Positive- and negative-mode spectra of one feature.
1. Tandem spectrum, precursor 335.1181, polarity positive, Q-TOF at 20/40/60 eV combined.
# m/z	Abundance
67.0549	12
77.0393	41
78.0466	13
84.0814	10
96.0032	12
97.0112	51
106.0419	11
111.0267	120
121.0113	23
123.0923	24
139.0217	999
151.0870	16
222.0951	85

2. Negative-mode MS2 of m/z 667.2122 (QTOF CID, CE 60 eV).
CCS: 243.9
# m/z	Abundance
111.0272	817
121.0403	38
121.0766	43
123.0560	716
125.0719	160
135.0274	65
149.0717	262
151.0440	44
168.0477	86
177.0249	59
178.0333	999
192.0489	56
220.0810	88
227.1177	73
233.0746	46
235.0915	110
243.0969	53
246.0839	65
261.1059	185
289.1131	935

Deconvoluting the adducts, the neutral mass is 334.1108 from 335.1181 as [M+H]+, 334.1097 from 667.2122 as [2M-H]-.
Question: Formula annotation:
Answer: C15H18N4O3S
Question: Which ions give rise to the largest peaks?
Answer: from the [2M-H]- precursor, 289.1131 C14H17N4OS-; 220.0810 C12H14NOS-; 178.0333 C9H8NOS-; 149.0717 C8H9N2O-; 111.0272 C6H7S-
Question: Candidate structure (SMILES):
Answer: CCc1ccsc1C(=O)N1CCCC(n2cc(C(=O)O)nn2)C1
